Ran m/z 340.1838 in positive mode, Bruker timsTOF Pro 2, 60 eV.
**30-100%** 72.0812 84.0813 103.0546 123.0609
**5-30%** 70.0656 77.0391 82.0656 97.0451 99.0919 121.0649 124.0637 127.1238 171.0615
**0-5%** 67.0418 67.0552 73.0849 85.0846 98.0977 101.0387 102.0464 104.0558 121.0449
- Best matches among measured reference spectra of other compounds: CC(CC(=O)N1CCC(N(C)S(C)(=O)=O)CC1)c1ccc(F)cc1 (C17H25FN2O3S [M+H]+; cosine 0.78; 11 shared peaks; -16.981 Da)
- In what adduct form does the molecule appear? [M+H]+
- What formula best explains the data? C17H23F2N3O2
- Calculated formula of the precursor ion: C17H24F2N3O2+
- What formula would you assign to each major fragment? 123.0609 C8H8F+, 103.0546 C8H7+, 84.0813 C5H10N+, 77.0391 C6H5+, 72.0812 C4H10N+
- Putative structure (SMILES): Cc1ccc(OC(F)F)c(CNC(=O)N2CCN3CCC2CC3)c1
- Library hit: N-{[2-(difluoromethoxy)-5-methylphenyl]methyl}-1,4-diazabicyclo[3.2.2]nonane-4-carboxamide
